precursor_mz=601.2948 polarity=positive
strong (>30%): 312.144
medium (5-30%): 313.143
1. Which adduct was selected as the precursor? [2M+Na]+
2. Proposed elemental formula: C14H19N5O2
3. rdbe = 8
4. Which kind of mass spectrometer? Bruker timsTOF Pro 2
5. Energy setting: stepped 20/40/60 eV
6. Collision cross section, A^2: 244.4
